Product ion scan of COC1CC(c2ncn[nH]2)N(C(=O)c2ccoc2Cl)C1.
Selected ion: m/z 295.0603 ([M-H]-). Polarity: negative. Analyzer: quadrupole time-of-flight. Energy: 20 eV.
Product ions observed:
106.0417 (18, C5H4N3-), 133.0521 (4, C6H5N4-), 138.0675 (5, C6H8N3O-), 143.9838 (5), 150.0669 (9, C7H8N3O-), 161.0472 (100, C7H5N4O-), 165.0769 (5, C7H9N4O-), 184.0503 (6), 227.0575 (13, C11H7N4O2-), 259.0831 (23, C12H11N4O3-), 263.0346 (93, C11H8ClN4O2-), 295.0615 (44, C12H12ClN4O3-)
